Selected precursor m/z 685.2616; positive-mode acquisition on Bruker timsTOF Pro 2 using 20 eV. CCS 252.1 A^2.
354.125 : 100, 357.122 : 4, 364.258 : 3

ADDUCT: [2M+Na]+
FORMULA: C17H21N3O2S
RDBE: 9
